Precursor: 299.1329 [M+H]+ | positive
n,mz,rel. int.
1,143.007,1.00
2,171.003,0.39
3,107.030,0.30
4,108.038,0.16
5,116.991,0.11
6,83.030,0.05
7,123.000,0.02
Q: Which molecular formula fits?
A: C15H20ClFN2O
Q: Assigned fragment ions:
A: 171.003 C8H5ClFO+; 143.007 C7H5ClF+; 107.030 C7H4F+
Q: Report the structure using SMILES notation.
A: CNCC1CCN(C(=O)c2cc(C)c(F)cc2Cl)CC1
Q: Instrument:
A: Bruker timsTOF Pro 2
Q: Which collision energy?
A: 60 eV
Q: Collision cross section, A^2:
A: 165.5
